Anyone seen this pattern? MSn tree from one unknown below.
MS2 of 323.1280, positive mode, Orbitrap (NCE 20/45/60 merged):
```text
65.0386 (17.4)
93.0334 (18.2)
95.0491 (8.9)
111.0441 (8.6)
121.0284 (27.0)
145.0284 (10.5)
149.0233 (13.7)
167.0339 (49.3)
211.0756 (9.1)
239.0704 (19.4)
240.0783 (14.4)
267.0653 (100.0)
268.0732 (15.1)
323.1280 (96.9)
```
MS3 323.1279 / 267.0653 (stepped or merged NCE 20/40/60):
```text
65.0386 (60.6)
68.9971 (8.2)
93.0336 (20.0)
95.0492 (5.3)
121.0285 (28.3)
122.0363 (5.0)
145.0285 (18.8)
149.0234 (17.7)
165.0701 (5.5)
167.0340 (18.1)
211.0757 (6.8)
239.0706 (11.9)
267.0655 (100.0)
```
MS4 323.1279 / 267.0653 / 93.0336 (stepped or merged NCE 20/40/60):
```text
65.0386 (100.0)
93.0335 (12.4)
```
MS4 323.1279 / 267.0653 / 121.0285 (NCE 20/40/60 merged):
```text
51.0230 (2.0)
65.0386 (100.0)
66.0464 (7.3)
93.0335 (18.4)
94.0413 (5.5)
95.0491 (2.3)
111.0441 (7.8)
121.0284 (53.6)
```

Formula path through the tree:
C20H19O4+, minus C4H8 gives C16H11O4+, minus C10H6O3 gives C6H5O+
adduct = [M+H]+
formula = C20H18O4
np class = Shikimates and Phenylpropanoids; Flavonoids; Flavones
smiles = CC(C)=CCc1cc2c(=O)cc(-c3ccc(O)cc3)oc2cc1O
name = Licoflavone A
main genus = Glycyrrhiza
